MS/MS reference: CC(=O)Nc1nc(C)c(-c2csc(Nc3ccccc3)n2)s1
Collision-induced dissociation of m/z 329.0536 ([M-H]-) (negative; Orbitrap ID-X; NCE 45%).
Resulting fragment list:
57.9752 [14]; 83.0245 [68]; 117.0452 [100];
135.0015 [17]; 141.9784 [14]; 152.0280 [15];
155.0275 [9]; 168.9887 [15]; 287.0420 [38]
